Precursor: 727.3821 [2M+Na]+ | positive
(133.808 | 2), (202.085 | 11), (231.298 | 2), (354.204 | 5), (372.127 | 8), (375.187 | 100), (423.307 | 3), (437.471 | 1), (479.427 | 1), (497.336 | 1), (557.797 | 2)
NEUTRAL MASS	352.1962
FORMULA	C19H26F2N2O2
INSTRUMENT	Bruker timsTOF Pro 2
COLLISION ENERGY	60 eV
CCS	251.2
